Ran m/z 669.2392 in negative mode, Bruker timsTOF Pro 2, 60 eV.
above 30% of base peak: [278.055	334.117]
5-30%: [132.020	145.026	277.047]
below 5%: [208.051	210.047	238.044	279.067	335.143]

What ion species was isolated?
[2M-H]-
Empirical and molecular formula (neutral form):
C17H16F3N3O
Peak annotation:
334.117 C17H15F3N3O-, 278.055 C13H7F3N3O-
Detected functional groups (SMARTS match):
amide; nitrile; benzene ring; trifluoromethyl
Structure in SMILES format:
CC(C)(C)n1cc(C#N)cc1NC(=O)c1ccccc1C(F)(F)F
